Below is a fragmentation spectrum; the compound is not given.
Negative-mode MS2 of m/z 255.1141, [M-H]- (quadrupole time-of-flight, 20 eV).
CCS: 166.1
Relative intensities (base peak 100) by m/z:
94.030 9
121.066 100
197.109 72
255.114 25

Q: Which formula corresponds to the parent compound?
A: C15H16N2O2
Q: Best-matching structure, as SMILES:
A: Cc1ccc(OCC(=O)Nc2cccnc2)c(C)c1
Q: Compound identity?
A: 2-(2,4-dimethylphenoxy)-N-(pyridin-3-yl)acetamide
